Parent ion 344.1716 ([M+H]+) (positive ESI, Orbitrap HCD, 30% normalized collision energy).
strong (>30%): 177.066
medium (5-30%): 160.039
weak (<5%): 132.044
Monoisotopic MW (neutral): 343.1644. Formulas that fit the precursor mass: C17H21N5O3 (-0.3 ppm), C9H23ClFN9O2 (-1.2 ppm), C12H22ClN9O (+2.2 ppm), C11H27Cl2N7O (-3.2 ppm), C14H27F2NO4S (+4.2 ppm); 20 CHNOPSFCl formulas within 5 ppm. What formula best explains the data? C17H21N5O3. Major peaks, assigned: 177.066 C9H9N2O2+; 160.039 C9H6NO2+. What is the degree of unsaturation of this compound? 10. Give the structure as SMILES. Cc1noc(C2CCN(C(=O)c3ccc(CNC(N)=O)cc3)CC2)n1.
